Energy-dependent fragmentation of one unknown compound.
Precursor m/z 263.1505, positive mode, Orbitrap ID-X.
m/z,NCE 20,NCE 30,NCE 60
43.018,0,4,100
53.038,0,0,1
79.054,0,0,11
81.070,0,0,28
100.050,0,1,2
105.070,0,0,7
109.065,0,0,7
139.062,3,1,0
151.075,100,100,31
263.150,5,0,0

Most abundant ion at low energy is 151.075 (C9H11O2+); at high energy it is 43.018 (C2H3O+).
{"adduct": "[M+H]+", "formula": "C13H18N4O2", "smiles": "c1(CN(C)C(=O)c2cc(C(C)C)oc2C)ncn[nH]1"}
